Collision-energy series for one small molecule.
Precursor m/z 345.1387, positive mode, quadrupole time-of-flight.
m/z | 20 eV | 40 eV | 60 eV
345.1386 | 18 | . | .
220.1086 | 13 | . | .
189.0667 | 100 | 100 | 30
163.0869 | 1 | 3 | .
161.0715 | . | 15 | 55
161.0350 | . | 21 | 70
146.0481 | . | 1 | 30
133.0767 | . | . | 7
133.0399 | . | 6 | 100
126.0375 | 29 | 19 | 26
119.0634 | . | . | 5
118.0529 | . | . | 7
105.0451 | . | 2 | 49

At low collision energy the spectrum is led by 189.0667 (C10H9N2O2+); at high energy, 133.0399 (C7H5N2O+) takes over.
Adduct	[M+H]+
Formula	C17H20N4O2S
Smiles	CCn1c(=O)[nH]c2cc(C(=O)N(C)CCc3nc(C)cs3)ccc21
